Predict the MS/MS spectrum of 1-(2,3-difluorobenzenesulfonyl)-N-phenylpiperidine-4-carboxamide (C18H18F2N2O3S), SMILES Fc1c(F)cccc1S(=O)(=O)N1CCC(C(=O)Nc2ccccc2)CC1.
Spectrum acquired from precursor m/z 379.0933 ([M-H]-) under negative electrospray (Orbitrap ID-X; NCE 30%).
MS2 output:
Strong (above 30% of base peak)	191.9931
Medium (5-30%)	113.0204; 176.9822
Weak (below 5%)	92.0501; 158.9916; 171.9869; 379.0932
